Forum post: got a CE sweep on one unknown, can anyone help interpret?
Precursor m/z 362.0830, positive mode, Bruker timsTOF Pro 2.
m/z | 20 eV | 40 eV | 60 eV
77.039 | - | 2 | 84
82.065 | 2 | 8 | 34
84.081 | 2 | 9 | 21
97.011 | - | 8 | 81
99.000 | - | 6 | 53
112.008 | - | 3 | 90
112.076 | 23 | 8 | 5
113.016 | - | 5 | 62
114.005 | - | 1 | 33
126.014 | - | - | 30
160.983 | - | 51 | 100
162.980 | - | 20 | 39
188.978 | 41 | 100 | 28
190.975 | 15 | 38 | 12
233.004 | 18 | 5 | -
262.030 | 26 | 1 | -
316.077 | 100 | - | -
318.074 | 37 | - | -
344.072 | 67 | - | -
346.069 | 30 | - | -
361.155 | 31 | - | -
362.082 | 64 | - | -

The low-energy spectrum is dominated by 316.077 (C14H19ClNO3S+), the high-energy spectrum by 160.983 (C6H6ClOS+).
Adduct	[M+H]+
Fragments	344.072 C15H19ClNO4S+; 316.077 C14H19ClNO3S+; 262.030 C10H13ClNO3S+; 233.004 C9H10ClO3S+; 188.978 C7H6ClO2S+; 160.983 C6H6ClOS+; 113.016 C6H6Cl+; 112.076 C6H10NO+
Formula	C15H20ClNO5S
Smiles	CCOc1cc(C)c(Cl)cc1S(=O)(=O)N1CCC(C(=O)O)CC1
